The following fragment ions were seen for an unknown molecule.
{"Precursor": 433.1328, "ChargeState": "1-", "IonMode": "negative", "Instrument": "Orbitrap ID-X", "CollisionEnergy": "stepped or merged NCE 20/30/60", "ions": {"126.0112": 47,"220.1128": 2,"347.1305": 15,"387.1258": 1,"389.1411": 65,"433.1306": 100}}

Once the [M-H]- adduct is accounted for, M = 433.1328 + 1.0073 = 434.1401 Da.
Of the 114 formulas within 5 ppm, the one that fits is C25H23ClN2O3 (+0.8 ppm, RDBE 15).
Interpreting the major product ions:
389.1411 C24H22ClN2O-, loss of carbon dioxide (CO2)
347.1305 C22H20ClN2-, loss of C3H2O3
126.0112 C6H5ClN-, loss of C19H17NO3
The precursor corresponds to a C25H23ClN2O3 species with structure CC(=O)N1c2ccc(-c3ccc(C(=O)O)cc3)cc2C(Nc2ccc(Cl)cc2)CC1C.
So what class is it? Organoheterocyclic compounds > Quinolines and derivatives > Phenylquinolines
